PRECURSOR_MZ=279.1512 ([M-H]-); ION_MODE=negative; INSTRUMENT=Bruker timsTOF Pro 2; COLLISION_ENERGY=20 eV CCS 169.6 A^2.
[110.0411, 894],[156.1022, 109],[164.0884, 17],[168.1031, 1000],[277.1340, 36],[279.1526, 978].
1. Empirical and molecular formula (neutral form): C15H21FN2O2
2. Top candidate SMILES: CC(C)(CO)NC(=O)C1CCN(c2ccccc2F)C1
